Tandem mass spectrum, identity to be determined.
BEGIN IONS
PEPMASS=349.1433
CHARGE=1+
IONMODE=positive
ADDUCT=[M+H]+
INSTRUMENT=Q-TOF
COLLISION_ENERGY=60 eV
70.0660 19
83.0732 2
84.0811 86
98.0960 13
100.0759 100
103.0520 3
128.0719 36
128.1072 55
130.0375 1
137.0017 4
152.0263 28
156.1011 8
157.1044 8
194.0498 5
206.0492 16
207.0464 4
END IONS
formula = C17H21ClN4O2
rdbe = 9
groups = ester; tertiary amine; benzene ring; pyrrolidine; aryl chloride
name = ethyl (2R)-1-{[5-(4-chlorophenyl)-4-methyl-4H-1,2,4-triazol-3-yl]methyl}pyrrolidine-2-carboxylate
smiles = CCOC(=O)C1CCCN1Cc1nnc(-c2ccc(Cl)cc2)n1C
